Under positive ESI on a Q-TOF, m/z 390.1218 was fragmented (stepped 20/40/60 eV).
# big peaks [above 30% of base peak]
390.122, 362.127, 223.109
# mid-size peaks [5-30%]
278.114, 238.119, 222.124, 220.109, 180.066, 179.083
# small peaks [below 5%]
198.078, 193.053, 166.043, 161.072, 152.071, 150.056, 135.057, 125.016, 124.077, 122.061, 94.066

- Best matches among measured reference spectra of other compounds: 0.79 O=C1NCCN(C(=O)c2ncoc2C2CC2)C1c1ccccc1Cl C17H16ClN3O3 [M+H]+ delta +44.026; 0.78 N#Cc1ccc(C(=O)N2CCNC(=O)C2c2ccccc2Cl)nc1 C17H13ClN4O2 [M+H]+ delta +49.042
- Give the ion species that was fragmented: [M+H]+
- Molecular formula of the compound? C19H20ClN3O4
- Which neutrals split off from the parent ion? CO (carbon monoxide) to 362.127
- Note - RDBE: 11
- Which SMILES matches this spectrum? O=C1NCCN(C(=O)c2coc(C3CCOCC3)n2)C1c1ccccc1Cl
